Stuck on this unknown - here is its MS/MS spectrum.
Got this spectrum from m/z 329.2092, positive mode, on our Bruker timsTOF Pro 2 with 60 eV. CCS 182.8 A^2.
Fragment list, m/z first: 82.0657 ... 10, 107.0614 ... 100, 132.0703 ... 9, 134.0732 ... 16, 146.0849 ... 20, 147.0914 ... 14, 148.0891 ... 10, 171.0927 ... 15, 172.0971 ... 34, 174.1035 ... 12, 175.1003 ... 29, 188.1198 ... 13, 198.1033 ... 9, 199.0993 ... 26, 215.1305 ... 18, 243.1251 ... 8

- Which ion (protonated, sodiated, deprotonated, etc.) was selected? [M+H]+
- Ion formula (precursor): C17H25N6O+
- Note: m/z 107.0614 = C6H7N2+
- Which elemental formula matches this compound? C17H24N6O
- Which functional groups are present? amide; secondary amine; piperazine; pyrazole; pyrimidine
- Structure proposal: Cc1cc(C)nc(-n2cc(C(=O)N3CCNCC3)c(C(C)C)n2)n1
